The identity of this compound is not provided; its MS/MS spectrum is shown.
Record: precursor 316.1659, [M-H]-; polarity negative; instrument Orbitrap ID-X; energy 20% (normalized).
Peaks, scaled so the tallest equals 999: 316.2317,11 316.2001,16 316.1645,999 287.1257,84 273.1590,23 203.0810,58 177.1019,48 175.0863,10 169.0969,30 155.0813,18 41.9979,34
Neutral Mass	317.1739
Precursor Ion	C17H22N3O3-
Fragments	287.1257 C15H17N3O3-; 203.0810 C11H11N2O2-; 177.1019 C10H13N2O-
Diagnostic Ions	41.9979 = cyanate
Formula	C17H23N3O3
Rdbe	8
Groups	amide; imide; urea; benzene ring
Smiles	CCC1(CC)NC(=O)N(CC(=O)Nc2cc(C)cc(C)c2)C1=O
